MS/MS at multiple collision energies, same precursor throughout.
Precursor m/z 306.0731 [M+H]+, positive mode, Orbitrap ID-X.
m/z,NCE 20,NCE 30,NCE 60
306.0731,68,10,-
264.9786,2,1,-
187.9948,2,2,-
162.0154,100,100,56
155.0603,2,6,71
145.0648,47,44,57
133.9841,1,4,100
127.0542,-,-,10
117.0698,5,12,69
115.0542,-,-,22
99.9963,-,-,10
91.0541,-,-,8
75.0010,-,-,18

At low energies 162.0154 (C4H8N3S2+) dominates the spectrum; 133.9841 (C2H4N3S2+) does so at high energies.
{"formula": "C14H15N3OS2", "smiles": "CCSc1nnc(NC(=O)C2CC2c2ccccc2)s1"}
